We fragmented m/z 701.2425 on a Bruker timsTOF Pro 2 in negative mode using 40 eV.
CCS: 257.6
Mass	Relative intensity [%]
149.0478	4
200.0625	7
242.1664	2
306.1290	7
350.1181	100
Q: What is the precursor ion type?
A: [2M-H]-
Q: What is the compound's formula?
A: C16H21N3O4S
Q: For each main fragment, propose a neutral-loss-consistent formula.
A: 350.1181 C16H20N3O4S-
Q: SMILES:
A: CCc1nn(C)c(CC)c1S(=O)(=O)N(C)c1ccc(C(=O)O)cc1
